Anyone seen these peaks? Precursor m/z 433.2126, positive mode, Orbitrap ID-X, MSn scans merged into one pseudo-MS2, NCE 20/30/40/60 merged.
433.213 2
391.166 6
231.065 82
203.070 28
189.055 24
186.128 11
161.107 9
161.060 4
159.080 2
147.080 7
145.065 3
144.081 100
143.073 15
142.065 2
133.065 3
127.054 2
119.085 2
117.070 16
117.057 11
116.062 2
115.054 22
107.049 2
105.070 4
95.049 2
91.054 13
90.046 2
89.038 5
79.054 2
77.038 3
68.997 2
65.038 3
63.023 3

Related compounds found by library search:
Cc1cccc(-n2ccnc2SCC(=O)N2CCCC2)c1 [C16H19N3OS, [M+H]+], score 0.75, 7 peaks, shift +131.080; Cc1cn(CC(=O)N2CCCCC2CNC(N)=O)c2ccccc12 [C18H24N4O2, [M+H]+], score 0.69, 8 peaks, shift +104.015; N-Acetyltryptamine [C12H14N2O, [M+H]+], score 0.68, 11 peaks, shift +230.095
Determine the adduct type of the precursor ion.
[M+H]+
Theoretical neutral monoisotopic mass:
432.2049
Formula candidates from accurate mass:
C26H28N2O4 (+1.0 ppm), C20H30F2N2O6 (-4.3 ppm), C16H26F6N6O (-4.4 ppm); 69 CHNOPSFCl formulas within 5 ppm
Which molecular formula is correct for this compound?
C26H28N2O4
Which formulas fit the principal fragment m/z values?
231.065 C13H11O4+; 203.070 C12H11O3+; 189.055 C11H9O3+; 144.081 C10H10N+; 143.073 C10H9N+; 117.070 C9H9+; 115.054 C9H7+; 91.054 C7H7+
What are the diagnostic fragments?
91.054 = benzyl/tropylium
Determine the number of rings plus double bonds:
14
What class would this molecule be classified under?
Coumarins and derivatives
Give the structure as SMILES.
Cc1cc(=O)oc2cc(OC(C)C)c(CCC(=O)NCCc3c[nH]c4ccccc34)cc12
Name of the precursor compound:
N-[2-(1H-indol-3-yl)ethyl]-3-[4-methyl-2-oxo-7-(propan-2-yloxy)-2H-chromen-6-yl]propanamide
